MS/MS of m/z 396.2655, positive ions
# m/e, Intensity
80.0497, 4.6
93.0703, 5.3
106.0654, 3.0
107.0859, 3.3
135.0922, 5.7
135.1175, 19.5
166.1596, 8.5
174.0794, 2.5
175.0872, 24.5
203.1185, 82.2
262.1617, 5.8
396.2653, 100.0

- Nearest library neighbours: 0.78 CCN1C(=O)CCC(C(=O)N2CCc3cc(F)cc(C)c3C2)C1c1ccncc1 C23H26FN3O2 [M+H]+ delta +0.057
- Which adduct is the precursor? [M+H]+
- What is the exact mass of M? 395.2573
- Possible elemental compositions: C22H38NO3P (-1.8 ppm), C24H33N3O2 (+2.4 ppm), C19H33F4N3O (+5.7 ppm), C17H38N3O5P (+8.4 ppm); 35 CHNOPSFCl formulas within 10 ppm
- Molecular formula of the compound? C24H33N3O2
- Unsaturation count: 10
- Annotated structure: CCN1C(=O)CCC(C(=O)N(C)C2C3CC4CC(C3)CC2C4)C1c1ccncc1
- Which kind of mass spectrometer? Bruker timsTOF Pro 2
- Collision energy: stepped 20/40/60 eV
- CCS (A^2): 204.1
